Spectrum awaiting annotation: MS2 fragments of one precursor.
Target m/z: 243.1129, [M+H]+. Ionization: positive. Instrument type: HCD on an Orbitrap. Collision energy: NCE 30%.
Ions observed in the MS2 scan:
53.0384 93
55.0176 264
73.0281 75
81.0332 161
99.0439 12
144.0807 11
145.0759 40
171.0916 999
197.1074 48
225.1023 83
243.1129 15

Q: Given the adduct [M+H]+, what is the neutral mass? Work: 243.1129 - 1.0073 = 242.1056 Da.
Accurate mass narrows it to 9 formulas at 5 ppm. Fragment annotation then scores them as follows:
C14H14N2O2 +0.4 ppm, 100%
C7H14N8S -2.4 ppm, 5%
C6H18N4O4S +3.1 ppm, 67%
C9H15ClN6 +3.9 ppm, 5%
C11H15FN2O3 -4.3 ppm, 34%
Peak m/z 145.0759 is consistent with C9H9N2+, a subformula of C14H14N2O2 but not of C6H18N4O4S.
Fragment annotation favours C14H14N2O2, with a +0.4 ppm error and RDBE of 9.
Product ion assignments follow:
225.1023 C14H13N2O+, loss of water (H2O)
171.0916 C11H11N2+, loss of C3H4O2
81.0332 C5H5O+, loss of C9H10N2O
55.0176 C3H3O+, loss of C11H12N2O
53.0384 C4H5+, loss of C10H10N2O2
Cleaved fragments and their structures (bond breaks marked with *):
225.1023 *C(=O)C1CCC1n1cc(-c2ccccc2)cn1
171.0916 *CC(*)n1cc(-c2ccccc2)cn1
81.0332 *C(=O)C1CCC1*
53.0384 *C1CCC1*
This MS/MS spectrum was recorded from O=C(O)C1CCC1n1cc(-c2ccccc2)cn1, which has the formula C14H14N2O2.
